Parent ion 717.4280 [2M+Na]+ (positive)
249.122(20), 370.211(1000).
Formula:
C19H29N3O3
Any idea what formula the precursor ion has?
C38H58N6NaO6+
Fragment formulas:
370.211 C19H29N3NaO3+
Functional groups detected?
amide; urea; benzene ring; morpholine
Predicted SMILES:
CC1CN(C(=O)CCNC(=O)N(C)Cc2ccccc2)CC(C)(C)O1
Any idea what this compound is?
1-benzyl-1-methyl-3-[3-oxo-3-(2,2,6-trimethylmorpholin-4-yl)propyl]urea
Which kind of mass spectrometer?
Bruker timsTOF Pro 2
Which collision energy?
40 eV
CCS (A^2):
269.1
